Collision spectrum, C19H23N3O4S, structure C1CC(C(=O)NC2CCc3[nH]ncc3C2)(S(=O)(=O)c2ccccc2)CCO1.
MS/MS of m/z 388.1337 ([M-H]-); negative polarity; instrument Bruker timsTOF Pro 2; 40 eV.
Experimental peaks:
141.001:100 = C6H5O2S-,
212.119:68 = C13H14N3-,
118.066:29,
149.027:21 = C5H9O3S-,
225.059:13 = C11H13O3S-,
92.051:10 = C6H6N-,
81.047:5 = C4H5N2-,
77.040:4 = C6H5-,
162.068:4 = C8H8N3O-,
63.962:2 = O2S-
CCS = 187.0
